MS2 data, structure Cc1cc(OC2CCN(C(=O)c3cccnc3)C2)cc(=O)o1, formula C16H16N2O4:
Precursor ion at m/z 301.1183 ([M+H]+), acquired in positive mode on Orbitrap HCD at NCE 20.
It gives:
"106.0284","100" [C6H4NO+]
"127.0387","24" [C6H7O3+]
"175.0865","92" [C10H11N2O+]
"301.1185","60" [C16H17N2O4+]
